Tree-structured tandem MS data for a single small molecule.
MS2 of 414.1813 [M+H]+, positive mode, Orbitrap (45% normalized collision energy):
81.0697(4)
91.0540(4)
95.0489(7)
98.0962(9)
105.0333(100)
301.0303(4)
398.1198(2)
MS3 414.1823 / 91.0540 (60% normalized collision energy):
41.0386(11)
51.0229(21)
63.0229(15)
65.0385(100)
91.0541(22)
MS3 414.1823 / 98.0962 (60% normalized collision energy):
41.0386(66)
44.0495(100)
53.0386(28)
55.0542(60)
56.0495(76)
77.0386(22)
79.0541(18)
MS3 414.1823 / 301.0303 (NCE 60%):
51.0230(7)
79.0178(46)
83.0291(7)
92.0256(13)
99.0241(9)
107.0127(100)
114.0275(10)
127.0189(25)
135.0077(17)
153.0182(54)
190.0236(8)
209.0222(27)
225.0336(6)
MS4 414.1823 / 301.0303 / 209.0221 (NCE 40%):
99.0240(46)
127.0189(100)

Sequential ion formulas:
C25H24N3O3+, minus C18H17N3O3 gives C7H7+
What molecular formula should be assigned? C25H23N3O3. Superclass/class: Benzimidazoles. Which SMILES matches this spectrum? COC(=O)c1ccc2c(c1)nc(NC(=O)c1ccccc1)n2CCCc1ccccc1.
